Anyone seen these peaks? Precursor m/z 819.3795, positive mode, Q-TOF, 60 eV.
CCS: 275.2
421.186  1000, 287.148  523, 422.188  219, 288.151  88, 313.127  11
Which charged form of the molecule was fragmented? [2M+Na]+
Best-fit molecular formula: C21H26N4O4
Chemical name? 2-hydroxy-3-methyl-N-{[3-(morpholine-4-carbonyl)-4H,5H,6H,7H-pyrazolo[1,5-a]pyridin-5-yl]methyl}benzamide
Structure, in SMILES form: Cc1cccc(C(=O)NCC2CCn3ncc(C(=O)N4CCOCC4)c3C2)c1O
